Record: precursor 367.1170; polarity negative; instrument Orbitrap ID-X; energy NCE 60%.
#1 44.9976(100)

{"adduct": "[M+HCOO]-", "formula": "C15H18F4O3", "smiles": "CC(C)(CC(O)(CO)C(F)(F)F)c1cc(F)cc2c1OCC2"}
